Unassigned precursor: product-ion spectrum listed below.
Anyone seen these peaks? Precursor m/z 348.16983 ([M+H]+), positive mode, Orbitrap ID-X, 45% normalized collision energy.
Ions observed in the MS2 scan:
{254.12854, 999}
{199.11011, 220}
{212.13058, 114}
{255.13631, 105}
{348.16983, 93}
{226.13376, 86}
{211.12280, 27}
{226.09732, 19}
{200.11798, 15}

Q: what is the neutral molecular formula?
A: C21H21N3O2
Q: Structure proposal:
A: c1cccc(OC(C)C(=O)Nc2cccc(-c3cnc4n3CCC4)c2)c1
